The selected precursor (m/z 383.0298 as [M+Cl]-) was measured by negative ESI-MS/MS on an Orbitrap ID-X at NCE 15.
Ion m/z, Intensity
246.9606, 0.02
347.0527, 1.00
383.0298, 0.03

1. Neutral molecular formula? C13H12ClF3N4O2
2. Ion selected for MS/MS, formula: C13H12Cl2F3N4O2-
3. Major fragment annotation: 347.0527 C13H11ClF3N4O2-
4. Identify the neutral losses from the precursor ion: ClH (hydrogen chloride) to 347.0527
5. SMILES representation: Cc1ccc(NC(=O)Cn2nc(C(F)(F)F)n(C)c2=O)cc1Cl
